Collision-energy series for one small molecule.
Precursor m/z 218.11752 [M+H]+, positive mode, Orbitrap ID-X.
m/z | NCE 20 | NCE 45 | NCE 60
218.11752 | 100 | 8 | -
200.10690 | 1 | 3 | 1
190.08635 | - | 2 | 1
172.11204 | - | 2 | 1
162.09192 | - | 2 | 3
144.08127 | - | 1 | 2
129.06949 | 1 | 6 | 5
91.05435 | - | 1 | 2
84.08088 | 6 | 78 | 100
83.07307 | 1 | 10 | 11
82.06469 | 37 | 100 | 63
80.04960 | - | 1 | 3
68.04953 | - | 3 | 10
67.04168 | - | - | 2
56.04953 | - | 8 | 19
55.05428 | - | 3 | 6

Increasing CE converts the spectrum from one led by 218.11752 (C13H16NO2+) to one led by 84.08088 (C5H10N+).
Major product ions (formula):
84.08088 C5H10N+, 83.07307 C5H9N+, 82.06469 C5H8N+, 68.04953 C4H6N+, 56.04953 C3H6N+
Based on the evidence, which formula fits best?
C13H15NO2
Biosynthetic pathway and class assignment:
Alkaloids; Lysine alkaloids
Can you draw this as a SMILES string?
O=C1C=C2C=CC3CC2(O1)C1CCCCN31
